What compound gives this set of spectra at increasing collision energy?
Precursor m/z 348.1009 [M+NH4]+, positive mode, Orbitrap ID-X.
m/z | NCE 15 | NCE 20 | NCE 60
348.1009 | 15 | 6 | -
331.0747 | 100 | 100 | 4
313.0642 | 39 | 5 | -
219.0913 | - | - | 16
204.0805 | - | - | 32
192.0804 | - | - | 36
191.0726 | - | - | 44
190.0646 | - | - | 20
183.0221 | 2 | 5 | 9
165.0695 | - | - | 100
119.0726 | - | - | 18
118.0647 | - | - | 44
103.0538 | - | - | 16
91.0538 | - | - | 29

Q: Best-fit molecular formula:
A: C16H14N2O4S
Q: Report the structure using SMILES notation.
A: N#Cc1ccccc1S(=O)(=O)NCCc1cccc(C(=O)O)c1
